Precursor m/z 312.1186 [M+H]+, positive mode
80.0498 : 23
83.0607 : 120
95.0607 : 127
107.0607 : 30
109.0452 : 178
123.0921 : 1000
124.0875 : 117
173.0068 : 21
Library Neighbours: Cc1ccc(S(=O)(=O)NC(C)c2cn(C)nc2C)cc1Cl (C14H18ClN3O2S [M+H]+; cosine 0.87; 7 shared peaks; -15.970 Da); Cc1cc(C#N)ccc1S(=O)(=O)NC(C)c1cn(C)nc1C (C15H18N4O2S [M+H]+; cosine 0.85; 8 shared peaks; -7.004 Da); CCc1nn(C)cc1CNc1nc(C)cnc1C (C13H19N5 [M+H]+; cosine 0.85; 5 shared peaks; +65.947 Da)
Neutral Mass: 311.1104
Candidate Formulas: C12H12F3N7 (+2.2 ppm), C14H18FN3O2S (+3.0 ppm), C12H20F2NO4P (+4.9 ppm), C10H18FN3O7 (-5.0 ppm), C6H17ClF3N7O2 (+9.3 ppm); 41 CHNOPSFCl formulas within 10 ppm
Formula: C14H18FN3O2S
Diagnostic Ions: 109.0452 = fluorobenzyl
Smiles: Cc1cc(F)cc(S(=O)(=O)NC(C)(C)c2cnn(C)c2)c1
Instrument: Bruker timsTOF Pro 2
Collision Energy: 40 eV
Ccs: 175.4
